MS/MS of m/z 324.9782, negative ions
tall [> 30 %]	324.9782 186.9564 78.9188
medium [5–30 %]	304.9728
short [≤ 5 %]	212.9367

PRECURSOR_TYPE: [M-H]-
Neutral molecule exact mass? 325.9866
Provide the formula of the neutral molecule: C13H9BrF2N2O
Ion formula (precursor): C13H8BrF2N2O-
Which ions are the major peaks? 304.9728 C13H7BrFN2O-, 186.9564 C7H5BrF-, 78.9188 Br-
In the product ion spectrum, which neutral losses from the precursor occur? FH (hydrogen fluoride) to 304.9728
Give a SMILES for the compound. c1c(CC(=O)Nc2ccncc2F)ccc(Br)c1F
Instrument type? Bruker timsTOF Pro 2
Energy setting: 20 eV
Collision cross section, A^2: 163.0
